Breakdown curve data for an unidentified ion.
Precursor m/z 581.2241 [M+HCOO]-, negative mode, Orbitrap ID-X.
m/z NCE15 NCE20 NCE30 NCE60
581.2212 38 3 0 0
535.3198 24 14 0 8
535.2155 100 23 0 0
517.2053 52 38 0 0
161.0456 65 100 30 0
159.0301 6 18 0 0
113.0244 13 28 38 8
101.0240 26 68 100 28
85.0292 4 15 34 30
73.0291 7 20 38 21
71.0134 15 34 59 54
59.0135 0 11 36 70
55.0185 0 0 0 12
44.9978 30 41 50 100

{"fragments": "517.2053 C27H33O10-, 161.0456 C6H9O5-, 159.0301 C6H7O5-, 113.0244 C5H5O3-, 101.0240 C4H5O3-, 85.0292 C4H5O2-, 73.0291 C3H5O2-, 71.0134 C3H3O2-", "formula": "C27H36O11", "class": "2-arylbenzofuran flavonoids", "smiles": "COc1ccc(C2Oc3c(OC)cc(CCCO)cc3C2COC2OC(CO)C(O)C(O)C2O)cc1OC"}
